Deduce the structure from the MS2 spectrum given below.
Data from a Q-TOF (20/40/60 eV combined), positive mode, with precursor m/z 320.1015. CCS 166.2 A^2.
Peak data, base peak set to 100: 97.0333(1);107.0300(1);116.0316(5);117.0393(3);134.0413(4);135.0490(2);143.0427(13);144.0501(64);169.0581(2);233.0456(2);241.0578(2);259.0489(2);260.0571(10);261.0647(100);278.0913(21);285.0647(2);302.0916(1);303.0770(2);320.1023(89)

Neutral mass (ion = [M+H]+): 320.1015 - 1.0073 = 319.0942 Da.
61 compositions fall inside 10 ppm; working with C16H12F3N3O (+3.1 ppm; RDBE 11).
Major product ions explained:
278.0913 C14H11F3N3+, loss of ketene (C2H2O)
261.0647 C14H8F3N2+, loss of C2H5NO
260.0571 C14H7F3N2+, loss of C2H6NO
Everything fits N-(2-{[(2-cyano-5-fluorophenyl)methyl]amino}-4,5-difluorophenyl)acetamide, C16H12F3N3O, SMILES CC(=O)Nc1cc(F)c(F)cc1NCc1cc(F)ccc1C#N.
